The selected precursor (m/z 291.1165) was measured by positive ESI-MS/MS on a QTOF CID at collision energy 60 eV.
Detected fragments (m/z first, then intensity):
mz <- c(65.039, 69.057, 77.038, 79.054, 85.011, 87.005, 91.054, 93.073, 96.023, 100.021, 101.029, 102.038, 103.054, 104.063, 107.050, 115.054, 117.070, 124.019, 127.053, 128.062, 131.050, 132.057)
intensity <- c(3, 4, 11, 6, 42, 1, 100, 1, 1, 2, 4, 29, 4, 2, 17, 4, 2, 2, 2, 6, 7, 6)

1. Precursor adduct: [M+H-H2O]+
2. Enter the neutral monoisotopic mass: 308.1195
3. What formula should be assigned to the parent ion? C15H19N2O2S+
4. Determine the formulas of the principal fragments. 131.050 C9H7O+, 128.062 C10H8+, 107.050 C7H7O+, 102.038 C4H8NS+, 91.054 C7H7+, 85.011 C4H5S+, 79.054 C6H7+, 77.038 C6H5+
5. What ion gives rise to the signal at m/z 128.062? C10H8+
6. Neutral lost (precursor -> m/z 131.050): C6H12N2OS
7. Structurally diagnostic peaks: 91.054 = benzyl/tropylium; 77.038 = phenyl
8. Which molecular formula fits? C15H20N2O3S
9. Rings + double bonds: 7
10. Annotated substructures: urea; benzene ring
11. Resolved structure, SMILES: C=CCOc1ccccc1CNC(=O)NC1CCS(=O)C1
12. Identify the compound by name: 3-(1-oxo-1lambda4-thiolan-3-yl)-1-{[2-(prop-2-en-1-yloxy)phenyl]methyl}urea
